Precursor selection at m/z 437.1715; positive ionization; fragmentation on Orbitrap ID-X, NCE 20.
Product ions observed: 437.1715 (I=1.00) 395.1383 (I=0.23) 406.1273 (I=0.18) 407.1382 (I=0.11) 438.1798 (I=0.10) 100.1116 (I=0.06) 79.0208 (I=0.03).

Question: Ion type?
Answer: [M]+
Question: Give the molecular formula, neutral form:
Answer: C22H24ClN7O
Question: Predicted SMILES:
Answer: CNC(=O)c1ccccc1Nc1nc(Nc2ccc(N3CCNCC3)cc2)ncc1Cl
